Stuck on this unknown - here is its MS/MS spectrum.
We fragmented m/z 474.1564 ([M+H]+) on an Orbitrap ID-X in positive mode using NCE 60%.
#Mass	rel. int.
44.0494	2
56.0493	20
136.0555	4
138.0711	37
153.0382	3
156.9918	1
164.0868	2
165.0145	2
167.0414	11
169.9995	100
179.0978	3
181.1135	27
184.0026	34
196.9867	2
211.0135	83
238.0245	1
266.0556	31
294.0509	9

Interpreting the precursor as [M+H]+ gives M = 474.1564 - 1.0073, i.e. 473.1491 Da.
There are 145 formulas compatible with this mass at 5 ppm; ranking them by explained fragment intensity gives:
C21H24F4N3O3P 0.0 ppm, 100%
C23H22F3N5OS -1.3 ppm, 100%
C20H20F5N5O3 +1.0 ppm, 99%
C26H21F2N5S +1.2 ppm, 99%
Tie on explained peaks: C23H22F3N5OS vs C21H24F4N3O3P. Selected C23H22F3N5OS at -1.3 ppm, RDBE 14.
Peak-by-peak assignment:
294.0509 C13H10F2N3OS+, loss of C10H13FN2
266.0556 C12H10F2N3S+, loss of C11H13FN2O
181.1135 C10H14FN2+, loss of C13H9F2N3OS
138.0711 C8H9FN+, loss of C15H14F2N4OS
56.0493 C3H6N+, loss of C20H17F3N4OS
Structural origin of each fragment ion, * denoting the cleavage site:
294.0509 *C(c1ccc(F)c(F)c1)c1sc2nc(CC)nn2c1O
181.1135 *N1CCN(c2ccc(F)cc2)CC1
The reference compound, CCc1nc2sc(C(c3ccc(F)c(F)c3)N3CCN(c4ccc(F)cc4)CC3)c(O)n2n1, has the formula C23H22F3N5OS.
